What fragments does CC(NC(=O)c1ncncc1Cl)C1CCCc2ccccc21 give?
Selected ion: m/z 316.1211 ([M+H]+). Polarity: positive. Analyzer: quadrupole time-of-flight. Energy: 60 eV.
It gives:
**intense** 91.055 [C7H7+] 115.055 [C9H7+] 117.070 [C9H9+]
**moderate** 129.070 [C10H9+]
**faint** 85.980 105.070 [C8H9+] 112.990 [C4H2ClN2+] 131.085 [C10H11+]
